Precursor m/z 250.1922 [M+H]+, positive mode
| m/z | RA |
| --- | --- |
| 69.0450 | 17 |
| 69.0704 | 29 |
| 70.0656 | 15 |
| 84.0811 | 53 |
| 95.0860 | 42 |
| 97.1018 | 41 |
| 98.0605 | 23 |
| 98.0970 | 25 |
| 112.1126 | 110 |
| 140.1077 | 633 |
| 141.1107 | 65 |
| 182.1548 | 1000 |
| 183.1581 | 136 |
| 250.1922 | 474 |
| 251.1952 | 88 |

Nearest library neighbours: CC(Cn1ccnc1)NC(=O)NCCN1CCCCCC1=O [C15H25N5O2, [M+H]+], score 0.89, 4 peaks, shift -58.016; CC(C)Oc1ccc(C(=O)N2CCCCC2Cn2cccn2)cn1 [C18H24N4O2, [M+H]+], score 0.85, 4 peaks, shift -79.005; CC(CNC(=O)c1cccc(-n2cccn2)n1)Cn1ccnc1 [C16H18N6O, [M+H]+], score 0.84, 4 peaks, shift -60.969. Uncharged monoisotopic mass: 249.1841. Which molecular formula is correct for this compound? C14H23N3O. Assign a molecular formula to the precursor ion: C14H24N3O+. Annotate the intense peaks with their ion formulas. 182.1548 C11H20NO+, 140.1077 C8H14NO+, 112.1126 C7H14N+. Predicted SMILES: C(C(=O)N1CCCCCCC1)C(C)n1ccnc1. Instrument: Bruker timsTOF Pro 2. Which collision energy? stepped 20/40/60 eV. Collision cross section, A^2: 161.6.
